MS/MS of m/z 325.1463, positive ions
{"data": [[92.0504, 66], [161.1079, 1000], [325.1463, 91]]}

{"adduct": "[M+H]+", "neutral_mass": "324.1386", "candidate_formulas": "C18H17FN4O (+1.2 ppm), C14H22F2O6 (+1.8 ppm), C8H21ClN10S (+9.4 ppm), C18H22F2OS (+9.5 ppm); 45 CHNOPSFCl formulas within 10 ppm", "formula": "C18H17FN4O", "groups": "tertiary amine, benzene ring, pyridine, aryl fluoride", "smiles": "Fc1ccccc1-c1noc(CN(Cc2cccnc2)C2CC2)n1", "instrument": "Bruker timsTOF Pro 2", "collision_energy": "20 eV", "ccs": "172.6"}
